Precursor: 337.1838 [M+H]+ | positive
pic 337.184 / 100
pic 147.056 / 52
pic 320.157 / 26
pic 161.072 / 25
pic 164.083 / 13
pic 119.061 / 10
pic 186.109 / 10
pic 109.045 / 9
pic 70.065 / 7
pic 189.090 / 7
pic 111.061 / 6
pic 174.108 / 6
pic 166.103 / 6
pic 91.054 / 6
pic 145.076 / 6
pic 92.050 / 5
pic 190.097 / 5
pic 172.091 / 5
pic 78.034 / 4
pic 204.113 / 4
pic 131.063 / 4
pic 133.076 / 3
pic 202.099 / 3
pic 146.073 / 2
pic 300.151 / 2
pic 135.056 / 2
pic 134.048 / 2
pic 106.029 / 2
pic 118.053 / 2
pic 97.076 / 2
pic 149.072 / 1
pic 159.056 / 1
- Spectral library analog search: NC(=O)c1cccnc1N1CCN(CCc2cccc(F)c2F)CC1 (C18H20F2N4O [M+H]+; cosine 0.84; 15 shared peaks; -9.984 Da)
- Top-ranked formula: C17H22F2N4O
- What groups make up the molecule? amide, tertiary amine, pyridine, piperazine
- Exam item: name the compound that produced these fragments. 2-[4-({6,6-difluorobicyclo[3.1.0]hexan-3-yl}methyl)piperazin-1-yl]pyridine-3-carboxamide
- Structure, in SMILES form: NC(=O)c1cccnc1N1CCN(CC2CC3C(C2)C3(F)F)CC1
- Instrument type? Bruker timsTOF Pro 2
- Energy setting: stepped 20/40/60 eV
- CCS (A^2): 178.1
